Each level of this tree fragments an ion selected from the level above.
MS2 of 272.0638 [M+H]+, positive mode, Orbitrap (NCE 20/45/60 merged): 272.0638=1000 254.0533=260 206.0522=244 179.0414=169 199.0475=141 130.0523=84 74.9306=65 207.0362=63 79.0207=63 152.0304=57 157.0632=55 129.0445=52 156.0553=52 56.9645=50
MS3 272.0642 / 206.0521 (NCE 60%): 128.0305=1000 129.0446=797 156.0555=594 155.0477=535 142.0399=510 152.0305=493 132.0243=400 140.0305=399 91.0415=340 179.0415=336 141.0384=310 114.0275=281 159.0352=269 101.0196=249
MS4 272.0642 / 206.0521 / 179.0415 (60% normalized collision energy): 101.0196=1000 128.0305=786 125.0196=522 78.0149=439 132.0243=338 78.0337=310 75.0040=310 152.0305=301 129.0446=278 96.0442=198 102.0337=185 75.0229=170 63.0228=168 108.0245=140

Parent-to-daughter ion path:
C11H9F3N3O2+, minus CH3FO2 gives C10H6F2N3+, minus CHN gives C9H5F2N2+
- Give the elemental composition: C11H8F3N3O2
- Report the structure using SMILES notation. C(=O)(O)c1cnn2c(C(F)(F)F)cc(C3CC3)nc12
- Can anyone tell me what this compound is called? 5-cyclopropyl-7-(trifluoromethyl)pyrazolo[1,5-a]pyrimidine-3-carboxylic acid
